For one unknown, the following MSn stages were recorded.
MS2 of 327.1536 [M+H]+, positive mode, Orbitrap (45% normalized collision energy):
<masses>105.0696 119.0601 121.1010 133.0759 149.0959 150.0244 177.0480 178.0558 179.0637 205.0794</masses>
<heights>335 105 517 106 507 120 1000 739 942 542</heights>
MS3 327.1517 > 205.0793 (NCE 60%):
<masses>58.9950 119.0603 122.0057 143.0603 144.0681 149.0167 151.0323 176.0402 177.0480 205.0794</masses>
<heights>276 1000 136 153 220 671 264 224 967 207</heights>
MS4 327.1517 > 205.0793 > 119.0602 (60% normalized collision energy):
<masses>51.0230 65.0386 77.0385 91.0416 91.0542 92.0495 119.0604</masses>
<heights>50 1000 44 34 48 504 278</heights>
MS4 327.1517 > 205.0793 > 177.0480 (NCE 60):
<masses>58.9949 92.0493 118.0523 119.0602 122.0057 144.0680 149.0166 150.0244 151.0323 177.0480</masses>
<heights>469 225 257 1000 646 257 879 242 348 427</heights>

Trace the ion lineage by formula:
C19H23N2OS+ -(C8H10O)-> C11H13N2S+ -(C4H6S)-> C7H7N2+
C19H23N2OS+ -(C8H10O)-> C11H13N2S+ -(C2H4)-> C9H9N2S+
{"formula": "C19H22N2OS", "smiles": "CCn1c(SCCOc2ccc(C)c(C)c2)nc2ccccc21"}
